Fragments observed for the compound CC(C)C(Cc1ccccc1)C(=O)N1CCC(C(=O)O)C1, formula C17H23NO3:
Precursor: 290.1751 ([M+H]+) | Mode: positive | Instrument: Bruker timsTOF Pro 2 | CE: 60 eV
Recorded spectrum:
Tall, >30%: 91.0551 [C7H7+] | Medium, 5-30%: 98.0609 [C5H8NO+] 105.0707 [C8H9+] 116.0716 [C5H10NO2+] | Short, <5%: 77.0399 [C6H5+] 79.0553 [C6H7+] 103.0553 [C8H7+]
Ion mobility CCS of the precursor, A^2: 164.5
